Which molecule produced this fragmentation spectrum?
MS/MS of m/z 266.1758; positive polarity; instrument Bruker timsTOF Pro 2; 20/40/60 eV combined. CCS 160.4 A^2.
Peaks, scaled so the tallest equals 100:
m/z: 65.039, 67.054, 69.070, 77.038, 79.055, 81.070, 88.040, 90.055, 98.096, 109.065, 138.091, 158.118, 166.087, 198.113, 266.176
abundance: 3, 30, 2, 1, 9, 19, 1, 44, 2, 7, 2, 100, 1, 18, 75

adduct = [M+H]+
neutral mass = 265.1678
precursor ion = C15H24NO3+
fragments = 158.118 C8H16NO2+, 90.055 C3H8NO2+, 67.054 C5H7+
formula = C15H23NO3
rdbe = 5
groups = ester, amide, methoxy
name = methyl 2-[2-(cyclopent-2-en-1-yl)-N-cyclopentylacetamido]acetate
smiles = COC(=O)CN(C(=O)CC1C=CCC1)C1CCCC1
